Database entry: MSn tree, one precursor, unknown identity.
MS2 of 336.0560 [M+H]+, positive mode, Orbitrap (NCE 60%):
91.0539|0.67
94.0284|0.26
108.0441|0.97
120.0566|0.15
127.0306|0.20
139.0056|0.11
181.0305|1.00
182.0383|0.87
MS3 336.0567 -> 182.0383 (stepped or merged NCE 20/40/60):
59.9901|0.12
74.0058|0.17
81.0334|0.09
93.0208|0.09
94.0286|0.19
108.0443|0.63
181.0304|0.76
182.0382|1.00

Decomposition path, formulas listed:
C15H15ClN3O2S+ -(C8H7ClO)-> C7H8N3OS+
What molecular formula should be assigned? C15H14ClN3O2S. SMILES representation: Cn1c(SCCOc2ccc(Cl)cc2)nnc1-c1ccco1.
